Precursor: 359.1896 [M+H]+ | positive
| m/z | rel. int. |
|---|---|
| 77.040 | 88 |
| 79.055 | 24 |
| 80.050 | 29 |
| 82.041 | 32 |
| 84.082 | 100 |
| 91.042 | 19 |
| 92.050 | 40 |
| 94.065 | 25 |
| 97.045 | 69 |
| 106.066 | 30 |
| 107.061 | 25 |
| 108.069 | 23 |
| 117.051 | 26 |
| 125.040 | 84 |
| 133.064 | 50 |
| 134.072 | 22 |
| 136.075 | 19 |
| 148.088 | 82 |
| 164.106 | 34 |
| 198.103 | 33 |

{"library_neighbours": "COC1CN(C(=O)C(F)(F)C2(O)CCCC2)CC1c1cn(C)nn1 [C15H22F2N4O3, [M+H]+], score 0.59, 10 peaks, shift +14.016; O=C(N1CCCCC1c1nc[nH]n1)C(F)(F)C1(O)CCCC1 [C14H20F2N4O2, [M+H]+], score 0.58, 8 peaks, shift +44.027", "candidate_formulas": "C16H24F2N4O3 (+1.9 ppm), C19H23FN4O2 (+5.1 ppm), C11H22F4N8O (-8.2 ppm); 58 CHNOPSFCl formulas within 10 ppm", "formula": "C16H24F2N4O3", "precursor_ion": "C16H25F2N4O3+", "fragments": "125.040 C7H6FO+, 117.051 C6H7F2+, 94.065 C6H8N+, 92.050 C6H6N+, 84.082 C5H10N+", "groups": "amide, alcohol, methoxy, piperidine", "smiles": "COCc1n[nH]c(C2CCCCN2C(=O)C(F)(F)C2(O)CCCC2)n1", "instrument": "Bruker timsTOF Pro 2", "collision_energy": "60 eV", "ccs": "180.2"}
